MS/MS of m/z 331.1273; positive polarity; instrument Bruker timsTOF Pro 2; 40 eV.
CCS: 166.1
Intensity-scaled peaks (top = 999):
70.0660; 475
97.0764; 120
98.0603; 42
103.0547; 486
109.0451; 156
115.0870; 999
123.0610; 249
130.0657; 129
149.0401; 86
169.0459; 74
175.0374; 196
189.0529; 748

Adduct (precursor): [M+H]+
Formula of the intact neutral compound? C15H17F3N2O3
Best-matching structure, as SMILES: FC(F)(F)Oc1ccccc1CCC(=O)NC1CCCNC1=O
Title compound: N-[(3S)-2-oxopiperidin-3-yl]-3-[2-(trifluoromethoxy)phenyl]propanamide
